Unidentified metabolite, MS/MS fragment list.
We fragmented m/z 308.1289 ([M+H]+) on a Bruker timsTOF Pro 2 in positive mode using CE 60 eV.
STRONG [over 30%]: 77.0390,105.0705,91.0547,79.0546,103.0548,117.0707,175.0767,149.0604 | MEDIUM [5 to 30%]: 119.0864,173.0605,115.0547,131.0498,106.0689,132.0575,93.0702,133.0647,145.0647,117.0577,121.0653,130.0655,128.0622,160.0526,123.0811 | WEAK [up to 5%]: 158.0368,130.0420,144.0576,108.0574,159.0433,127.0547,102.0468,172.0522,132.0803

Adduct [M+H]+ -> M = 308.1289 - 1.0073 = 307.1216 Da
For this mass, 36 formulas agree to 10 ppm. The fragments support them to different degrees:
C19H17NO3 +2.5 ppm, 95%
C14H18ClN5O +5.3 ppm, 97%
C13H18N5O2P +5.9 ppm, 98%
C12H14FN7O2 +7.6 ppm, 98%
C16H21NO3S -8.4 ppm, 97%
Parsimony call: C19H17NO3 (+2.5 ppm, RDBE 12) beats C13H18N5O2P, which covers the fragments equally but needs more heteroatom kinds.
Here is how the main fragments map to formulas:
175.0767 C11H11O2+, loss of C8H7NO
173.0605 C11H9O2+, loss of C8H9NO
117.0707 C9H9+, loss of C10H9NO3
115.0547 C9H7+, loss of C10H11NO3
91.0547 C7H7+, loss of C12H11NO3
79.0546 C6H7+, loss of C13H11NO3
77.0390 C6H5+, loss of C13H13NO3; phenyl
Substructures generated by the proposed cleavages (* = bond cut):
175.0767 *c1cc(=O)c2c(C)cc(C)cc2o1
173.0605 *c1cc(=O)c2c(C)cc(C)cc2o1
91.0547 *c1cccc(C)c1
79.0546 *c1cccc(*)c1
Everything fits 5,7-dimethyl-N-(3-methylphenyl)-4-oxo-4H-chromene-2-carboxamide, C19H17NO3, SMILES Cc1cccc(NC(=O)c2cc(=O)c3c(C)cc(C)cc3o2)c1.
